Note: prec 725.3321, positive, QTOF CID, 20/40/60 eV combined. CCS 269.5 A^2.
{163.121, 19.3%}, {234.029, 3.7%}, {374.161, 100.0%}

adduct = [2M+Na]+
formula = C18H26ClN3O2
fragments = 234.029 C10H10ClNNaO2+, 163.121 C8H16N2Na+
smiles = COC(CNC(=O)N1CCC2CCC(C1)N2C)c1ccc(Cl)cc1
